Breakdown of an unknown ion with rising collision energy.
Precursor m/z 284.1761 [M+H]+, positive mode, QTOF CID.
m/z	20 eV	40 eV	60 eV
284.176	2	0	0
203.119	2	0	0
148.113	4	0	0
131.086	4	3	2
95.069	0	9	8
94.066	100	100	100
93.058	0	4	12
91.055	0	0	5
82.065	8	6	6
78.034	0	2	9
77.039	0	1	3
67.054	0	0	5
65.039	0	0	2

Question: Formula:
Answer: C17H21N3O
Question: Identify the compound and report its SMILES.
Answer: C1c2ccccc2CC1(C)NC(=O)NCc1ccn(C)c1
